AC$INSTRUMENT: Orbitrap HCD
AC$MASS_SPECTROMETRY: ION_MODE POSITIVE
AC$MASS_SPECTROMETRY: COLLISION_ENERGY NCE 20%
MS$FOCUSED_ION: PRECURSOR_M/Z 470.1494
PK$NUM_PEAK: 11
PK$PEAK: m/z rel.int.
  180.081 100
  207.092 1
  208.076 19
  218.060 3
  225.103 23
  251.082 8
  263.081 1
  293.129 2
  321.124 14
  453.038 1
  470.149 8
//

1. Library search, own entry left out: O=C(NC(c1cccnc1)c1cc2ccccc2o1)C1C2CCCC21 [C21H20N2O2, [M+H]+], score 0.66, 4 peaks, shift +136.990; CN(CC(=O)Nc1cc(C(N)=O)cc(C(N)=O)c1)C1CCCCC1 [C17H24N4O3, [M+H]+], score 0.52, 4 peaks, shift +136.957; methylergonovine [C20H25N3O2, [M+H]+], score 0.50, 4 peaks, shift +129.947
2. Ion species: [M+H]+
3. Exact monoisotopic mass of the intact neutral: 469.1425
4. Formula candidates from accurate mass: C22H20F5N3O3 (-0.8 ppm), C23H24F4NO3P (-1.9 ppm), C24H25Cl2N5O (-3.2 ppm), C27H20FN3O4 (-3.5 ppm); 146 CHNOPSFCl formulas within 5 ppm
5. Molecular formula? C22H20F5N3O3
6. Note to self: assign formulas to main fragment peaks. 225.103 C14H13N2O+, 208.076 C14H10NO+, 180.081 C13H10N+
7. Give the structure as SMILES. c1cccc2c1NC(=O)C(NC(=O)C(C)(C)C(=O)NCC(F)(F)C(F)(F)F)c1ccccc1-2
